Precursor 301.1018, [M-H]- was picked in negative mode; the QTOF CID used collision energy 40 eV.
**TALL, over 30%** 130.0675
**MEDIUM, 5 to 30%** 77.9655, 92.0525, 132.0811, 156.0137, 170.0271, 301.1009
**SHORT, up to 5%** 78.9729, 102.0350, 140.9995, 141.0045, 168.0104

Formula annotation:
C16H18N2O2S
Which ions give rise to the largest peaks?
170.0271 C7H8NO2S-, 156.0137 C6H6NO2S-, 132.0811 C9H10N-, 130.0675 C9H8N-, 102.0350 C7H4N-, 78.9729 HNO2S-, 77.9655 NO2S-
Elucidated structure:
c1cccc(CN2CCc3ccc(C)cc32)c1S(N)(=O)=O
